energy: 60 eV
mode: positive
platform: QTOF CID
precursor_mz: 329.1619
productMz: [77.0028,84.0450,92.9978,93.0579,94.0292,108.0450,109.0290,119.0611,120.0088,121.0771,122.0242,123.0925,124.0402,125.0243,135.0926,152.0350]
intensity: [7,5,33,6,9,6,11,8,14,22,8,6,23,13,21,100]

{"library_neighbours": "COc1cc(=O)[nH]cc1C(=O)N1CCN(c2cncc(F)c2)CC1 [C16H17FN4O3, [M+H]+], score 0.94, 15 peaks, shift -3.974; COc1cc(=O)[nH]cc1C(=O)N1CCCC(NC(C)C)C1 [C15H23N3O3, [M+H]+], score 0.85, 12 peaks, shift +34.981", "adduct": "[M+H]+", "candidate_formulas": "C10H26ClN6O2P (+0.9 ppm), C14H27ClF2N2S (-1.6 ppm), C17H20N4O3 (+3.3 ppm), C17H20F4N2 (-5.0 ppm), C10H17FN10O2 (+8.0 ppm); 43 CHNOPSFCl formulas within 10 ppm", "formula": "C17H20N4O3", "fragments": "152.0350 C7H6NO3+, 135.0926 C8H11N2+, 124.0402 C6H6NO2+, 121.0771 C7H9N2+, 92.9978 C5HO2+", "smiles": "COc1cc(=O)[nH]cc1C(=O)N1CCN(c2cnccc2C)CC1", "name": "4-methoxy-5-[4-(4-methylpyridin-3-yl)piperazine-1-carbonyl]-1,2-dihydropyridin-2-one"}
